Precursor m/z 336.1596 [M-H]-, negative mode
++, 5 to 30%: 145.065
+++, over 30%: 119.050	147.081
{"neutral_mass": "337.1678", "formula": "C21H23NO3", "groups": "amide, phenol, methoxy, benzene ring", "smiles": "COc1cccc(C2(NC(=O)C3CCCc4c(O)cccc43)CC2)c1", "instrument": "Orbitrap ID-X", "collision_energy": "60% (normalized)"}
